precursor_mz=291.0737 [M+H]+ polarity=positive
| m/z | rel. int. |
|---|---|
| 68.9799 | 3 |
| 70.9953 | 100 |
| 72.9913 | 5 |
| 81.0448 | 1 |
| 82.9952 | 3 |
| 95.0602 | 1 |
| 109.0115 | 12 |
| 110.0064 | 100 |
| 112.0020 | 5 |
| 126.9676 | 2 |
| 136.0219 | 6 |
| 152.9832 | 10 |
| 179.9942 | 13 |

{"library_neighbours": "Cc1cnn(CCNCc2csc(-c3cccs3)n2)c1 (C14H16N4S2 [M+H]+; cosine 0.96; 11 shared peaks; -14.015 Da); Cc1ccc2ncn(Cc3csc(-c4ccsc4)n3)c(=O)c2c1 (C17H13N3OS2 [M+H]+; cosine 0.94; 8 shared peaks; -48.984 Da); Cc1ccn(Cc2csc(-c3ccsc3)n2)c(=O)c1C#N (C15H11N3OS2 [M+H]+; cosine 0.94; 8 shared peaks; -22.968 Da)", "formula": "C13H14N4S2", "fragments": "179.9942 C8H6NS2+; 110.0064 C5H4NS+; 82.9952 C4H3S+; 68.9799 C3HS+", "smiles": "c1csc(-c2nc(CNCCn3cccn3)cs2)c1", "instrument": "Bruker timsTOF Pro 2", "collision_energy": "60 eV", "ccs": "166.1"}
